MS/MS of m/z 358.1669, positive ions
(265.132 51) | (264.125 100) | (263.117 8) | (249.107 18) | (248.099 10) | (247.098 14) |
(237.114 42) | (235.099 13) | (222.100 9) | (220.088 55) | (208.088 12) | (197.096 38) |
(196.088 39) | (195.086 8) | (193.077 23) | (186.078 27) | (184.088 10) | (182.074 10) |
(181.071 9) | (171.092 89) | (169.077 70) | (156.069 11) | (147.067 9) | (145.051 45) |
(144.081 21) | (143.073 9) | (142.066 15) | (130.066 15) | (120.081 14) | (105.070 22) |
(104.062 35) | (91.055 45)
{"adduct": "[M+H]+", "neutral_mass": "357.1590", "candidate_formulas": "C11H28N5O4PS (-0.9 ppm), C13H21ClFN9 (+1.1 ppm), C21H19N5O (+1.9 ppm), C13H23F4N5S (-3.9 ppm); 53 CHNOPSFCl formulas within 10 ppm", "formula": "C21H19N5O", "fragments": "264.125 C15H14N5+; 196.088 C12H10N3+; 169.077 C11H9N2+; 145.051 C7H5N4+; 91.055 C7H7+", "groups": "benzene ring, pyrazole", "smiles": "c1ccc(OCc2cccc(CNc3cncc(-n4cccn4)n3)c2)cc1", "instrument": "Bruker timsTOF Pro 2", "collision_energy": "40 eV", "ccs": "181.3"}
